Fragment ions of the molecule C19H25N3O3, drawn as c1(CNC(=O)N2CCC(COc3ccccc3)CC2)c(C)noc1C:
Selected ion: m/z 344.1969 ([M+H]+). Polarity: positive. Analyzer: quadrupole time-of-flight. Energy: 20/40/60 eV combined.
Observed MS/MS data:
mz: [77.0389, 79.0545, 81.0702, 98.0608, 98.0971, 107.0499, 110.0607, 153.0668, 192.1391, 218.1184, 247.1447, 344.1975]
intensity: [13, 9, 8, 12, 17, 23, 8, 17, 11, 100, 30, 17]
label: ["C6H5+", "C6H7+", "C6H9+", "C5H8NO+", "C6H12N+", "C7H7O+", "C6H8NO+", "C7H9N2O2+", "C12H18NO+", "C13H16NO2+", "C14H19N2O2+", "C19H26N3O3+"]
CCS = 173.5
